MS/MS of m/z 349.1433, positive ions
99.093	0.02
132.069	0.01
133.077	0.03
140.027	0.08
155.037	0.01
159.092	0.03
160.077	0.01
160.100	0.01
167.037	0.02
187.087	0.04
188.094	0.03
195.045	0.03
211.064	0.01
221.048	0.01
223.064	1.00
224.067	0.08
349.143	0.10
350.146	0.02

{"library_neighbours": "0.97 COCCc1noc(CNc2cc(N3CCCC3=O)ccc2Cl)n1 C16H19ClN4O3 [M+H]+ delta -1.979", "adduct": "[M+H]+", "neutral_mass": "348.1353", "candidate_formulas": "C17H21ClN4O2 (+2.1 ppm), C15H25FN2O2S2 (+5.4 ppm), C16H22F2O6 (-7.0 ppm), C13H17ClN10 (+9.8 ppm); 83 CHNOPSFCl formulas within 10 ppm", "formula": "C17H21ClN4O2", "precursor_ion": "C17H22ClN4O2+", "rdbe": "9", "smiles": "CC(C)Cc1noc(CNc2cc(N3CCCC3=O)ccc2Cl)n1", "name": "1-[4-chloro-3-({[3-(2-methylpropyl)-1,2,4-oxadiazol-5-yl]methyl}amino)phenyl]pyrrolidin-2-one", "instrument": "Bruker timsTOF Pro 2", "collision_energy": "20/40/60 eV combined", "ccs": "255.2"}
